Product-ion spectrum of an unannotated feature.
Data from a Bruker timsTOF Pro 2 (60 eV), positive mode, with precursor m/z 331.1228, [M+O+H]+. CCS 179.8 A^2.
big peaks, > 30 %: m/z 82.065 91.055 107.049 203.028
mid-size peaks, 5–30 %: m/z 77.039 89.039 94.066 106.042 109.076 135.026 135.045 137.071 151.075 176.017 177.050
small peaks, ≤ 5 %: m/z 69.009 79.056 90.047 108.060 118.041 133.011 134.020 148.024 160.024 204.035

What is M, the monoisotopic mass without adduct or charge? 314.1201. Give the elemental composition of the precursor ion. C16H19N4O2S+. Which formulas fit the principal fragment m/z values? 203.028 C10H7N2OS+, 177.050 C9H9N2S+, 137.071 C7H9N2O+, 109.076 C6H9N2+, 94.066 C6H8N+, 82.065 C5H8N+, 79.056 C6H7+, 77.039 C6H5+. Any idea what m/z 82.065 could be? C5H8N+. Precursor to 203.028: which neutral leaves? C6H12N2O. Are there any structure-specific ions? 77.039 = phenyl. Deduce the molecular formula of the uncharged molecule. C16H18N4OS. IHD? 10. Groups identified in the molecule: tertiary amine; urea; benzene ring; thiazole. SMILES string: N(CCN1CC=CC1)C(=O)Nc1ncc(-c2ccccc2)s1. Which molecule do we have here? 3-[2-(2,5-dihydro-1H-pyrrol-1-yl)ethyl]-1-(5-phenyl-1,3-thiazol-2-yl)urea.
